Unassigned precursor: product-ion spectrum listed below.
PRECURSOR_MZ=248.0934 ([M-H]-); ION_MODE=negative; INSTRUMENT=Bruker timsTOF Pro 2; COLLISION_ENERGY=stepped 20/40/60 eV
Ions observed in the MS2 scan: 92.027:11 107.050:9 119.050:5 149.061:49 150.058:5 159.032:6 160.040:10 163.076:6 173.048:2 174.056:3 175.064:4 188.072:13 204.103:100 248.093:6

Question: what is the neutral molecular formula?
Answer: C13H15NO4
Question: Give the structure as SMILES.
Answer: COc1cccc(C(=O)NC2(CC(=O)O)CC2)c1
